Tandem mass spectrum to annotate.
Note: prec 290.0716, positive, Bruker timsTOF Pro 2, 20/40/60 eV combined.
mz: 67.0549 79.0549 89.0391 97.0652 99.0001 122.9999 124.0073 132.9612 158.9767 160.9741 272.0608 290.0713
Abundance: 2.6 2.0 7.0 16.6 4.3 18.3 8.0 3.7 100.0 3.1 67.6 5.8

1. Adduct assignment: [M+H]+
2. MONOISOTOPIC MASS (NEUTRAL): 289.0636
3. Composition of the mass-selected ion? C13H18Cl2NO2+
4. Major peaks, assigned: 272.0608 C13H16Cl2NO+, 158.9767 C7H5Cl2+, 122.9999 C7H4Cl+
5. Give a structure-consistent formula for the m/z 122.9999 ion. C7H4Cl+
6. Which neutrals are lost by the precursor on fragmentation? H2O (water) to 272.0608
7. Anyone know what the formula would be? C13H17Cl2NO2
8. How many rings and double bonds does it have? 5
9. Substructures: alcohol; secondary amine; benzene ring; aryl chloride
10. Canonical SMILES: OC1(CNCc2cc(Cl)cc(Cl)c2)CCOCC1
